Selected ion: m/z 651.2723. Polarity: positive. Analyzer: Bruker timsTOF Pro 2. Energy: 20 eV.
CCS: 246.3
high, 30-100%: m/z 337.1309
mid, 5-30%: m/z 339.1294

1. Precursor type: [2M+Na]+
2. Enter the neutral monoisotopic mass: 314.1413
3. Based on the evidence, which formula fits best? C13H22N4O3S
